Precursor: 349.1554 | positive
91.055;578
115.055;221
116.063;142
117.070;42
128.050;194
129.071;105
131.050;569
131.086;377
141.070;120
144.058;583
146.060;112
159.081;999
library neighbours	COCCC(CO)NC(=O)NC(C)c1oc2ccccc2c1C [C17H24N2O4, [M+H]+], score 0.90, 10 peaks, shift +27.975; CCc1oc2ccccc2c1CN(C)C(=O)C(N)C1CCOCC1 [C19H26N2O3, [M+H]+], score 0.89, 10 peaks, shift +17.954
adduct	[M+H]+
formula	C21H20N2O3
fragments	159.081 C11H11O+, 144.058 C10H8O+, 131.086 C10H11+, 131.050 C9H7O+, 91.055 C7H7+
smiles	c1(C)c(C(C)NC(=O)C2CC(=O)Nc3ccccc32)oc2ccccc12
instrument	Bruker timsTOF Pro 2
collision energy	60 eV
ccs	179.5
